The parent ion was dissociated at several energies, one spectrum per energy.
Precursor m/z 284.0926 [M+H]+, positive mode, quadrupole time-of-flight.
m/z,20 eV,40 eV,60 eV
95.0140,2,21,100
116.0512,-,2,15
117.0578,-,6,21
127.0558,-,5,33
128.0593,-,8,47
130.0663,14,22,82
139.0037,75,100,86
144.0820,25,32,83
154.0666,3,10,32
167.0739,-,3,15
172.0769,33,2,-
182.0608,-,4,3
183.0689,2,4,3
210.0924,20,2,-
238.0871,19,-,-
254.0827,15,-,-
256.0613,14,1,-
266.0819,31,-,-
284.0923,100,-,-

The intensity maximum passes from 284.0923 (C16H14NO4+) at low energy to 95.0140 (C5H3O2+) at high energy.
FRAGMENTS	266.0819 C16H12NO3+; 256.0613 C14H10NO4+; 254.0827 C15H12NO3+; 238.0871 C15H12NO2+; 210.0924 C14H12NO+; 172.0769 C11H10NO+; 167.0739 C12H9N+; 154.0666 C11H8N+
FORMULA	C16H13NO4
SMILES	O=C(O)c1ccc(C(=O)N2CC3(CC3)c3ccccc32)o1
